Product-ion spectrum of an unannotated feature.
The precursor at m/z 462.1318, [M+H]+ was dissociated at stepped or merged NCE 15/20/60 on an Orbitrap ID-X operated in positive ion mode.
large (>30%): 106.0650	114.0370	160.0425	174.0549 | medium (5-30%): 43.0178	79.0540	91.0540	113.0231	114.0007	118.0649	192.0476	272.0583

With [M+H]+ as the ion type, we get M = 462.1318 - 1.0073 = 461.1245.
Formula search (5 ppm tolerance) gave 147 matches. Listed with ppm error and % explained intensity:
C15H24N7O6PS -0.3 ppm, 100%
C22H24FN3O3S2 +0.5 ppm, 100%
C21H23N3O7S -2.5 ppm, 100%
Rather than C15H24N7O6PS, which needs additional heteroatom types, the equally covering C21H23N3O7S is selected (-2.5 ppm, RDBE 12).
Main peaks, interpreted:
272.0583 C11H14NO5S+, loss of C10H10N2O2
192.0476 C10H10NOS+, loss of C11H14N2O6
174.0549 C10H8NO2+, loss of C11H16N2O5S
160.0425 C6H10NO2S+, loss of C15H14N2O5
118.0649 C8H8N+, loss of C13H16N2O7S
114.0370 C5H8NS+, loss of C16H16N2O7
106.0650 C7H8N+, loss of C14H16N2O7S
Parts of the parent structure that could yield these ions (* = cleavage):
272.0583 *C1SC(C)(C)C(C(=O)OCc2oc(=O)oc2C)N1*
106.0650 *C(N)c1ccccc1
Our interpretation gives Lenampicillin (C21H23N3O7S): Cc1oc(=O)oc1COC(=O)C1N2C(=O)C(NC(=O)C(N)c3ccccc3)C2SC1(C)C
Class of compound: Beta lactams
